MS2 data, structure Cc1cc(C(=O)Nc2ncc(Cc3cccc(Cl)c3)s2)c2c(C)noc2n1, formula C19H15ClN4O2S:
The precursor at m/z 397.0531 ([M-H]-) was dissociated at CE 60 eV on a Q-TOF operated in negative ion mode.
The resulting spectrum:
Abundant, over 30%: 147.056 [C8H7N2O-] 215.057 97.995 [C3H2N2S-]
Less abundant, 5 to 30%: 175.044 189.023 104.038 [C6H4N2-] 106.030 188.047 [C9H6N3O2-] 160.016 220.995 [C10H6ClN2S-] 133.041 [C7H5N2O-] 172.052 [C9H6N3O-] 105.046 [C6H5N2-] 168.988 174.029 [C8H4N3O2-] 132.033 222.003 161.036 [C8H5N2O2-] 195.998
Ion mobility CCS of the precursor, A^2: 199.9
